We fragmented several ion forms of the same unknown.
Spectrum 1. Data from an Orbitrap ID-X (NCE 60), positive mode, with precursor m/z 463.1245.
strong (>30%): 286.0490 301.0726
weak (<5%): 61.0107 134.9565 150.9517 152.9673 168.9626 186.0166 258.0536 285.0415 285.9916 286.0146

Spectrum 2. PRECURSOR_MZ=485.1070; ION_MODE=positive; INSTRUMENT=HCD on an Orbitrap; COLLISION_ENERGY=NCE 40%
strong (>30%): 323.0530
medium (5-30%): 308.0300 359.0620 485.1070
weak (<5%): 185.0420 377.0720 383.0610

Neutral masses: 462.1172 from 463.1245 as [M+H]+, 462.1178 from 485.1070 as [M+Na]+.
formula	C22H22O11
fragments	from the [M+H]+ precursor, 301.0726 C16H13O6+; 286.0490 C15H10O6+; 285.0415 C15H9O6+
class	Phenylpropanoids and polyketides / Isoflavonoids
np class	Shikimates and Phenylpropanoids > Isoflavonoids > Isoflavones
smiles	COc1c(OC2OC(CO)C(O)C(O)C2O)cc2occ(-c3ccc(O)cc3)c(=O)c2c1O
name	Tectoridin
